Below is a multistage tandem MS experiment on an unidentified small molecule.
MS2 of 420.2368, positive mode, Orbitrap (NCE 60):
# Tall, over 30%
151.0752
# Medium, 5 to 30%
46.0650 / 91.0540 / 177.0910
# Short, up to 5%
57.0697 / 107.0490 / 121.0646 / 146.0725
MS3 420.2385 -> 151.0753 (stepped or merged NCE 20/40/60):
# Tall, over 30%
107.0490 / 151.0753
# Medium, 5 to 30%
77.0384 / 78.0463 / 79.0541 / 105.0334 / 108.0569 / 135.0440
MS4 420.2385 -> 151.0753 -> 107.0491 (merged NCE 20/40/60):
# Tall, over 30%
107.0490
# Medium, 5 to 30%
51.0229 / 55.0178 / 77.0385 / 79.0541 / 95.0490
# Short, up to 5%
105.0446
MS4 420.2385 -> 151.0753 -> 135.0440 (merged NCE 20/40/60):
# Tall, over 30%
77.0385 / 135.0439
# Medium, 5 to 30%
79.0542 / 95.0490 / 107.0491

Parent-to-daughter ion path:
C23H34NO6+ -(C14H23NO4)-> C9H11O2+ -(C2H4O)-> C7H7O+
C23H34NO6+ -(C14H23NO4)-> C9H11O2+ -(CH4)-> C8H7O2+
Adduct	[M+NH4]+
Formula	C23H30O6
Smiles	COc1ccc(CCC(O)c2cccc(OCC(=O)OC(C)(C)C)c2)cc1OC
